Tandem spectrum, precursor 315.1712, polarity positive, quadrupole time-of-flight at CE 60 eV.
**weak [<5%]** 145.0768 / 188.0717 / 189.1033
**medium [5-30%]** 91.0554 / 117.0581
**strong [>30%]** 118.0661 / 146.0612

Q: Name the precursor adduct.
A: [M+H]+
Q: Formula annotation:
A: C18H22N2O3
Q: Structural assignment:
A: N1(C(=O)c2ccc3c(c2)CCN3C(C)=O)CCOCC1C1CC1
Q: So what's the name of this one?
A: 1-[5-(3-cyclopropylmorpholine-4-carbonyl)-2,3-dihydro-1H-indol-1-yl]ethan-1-one
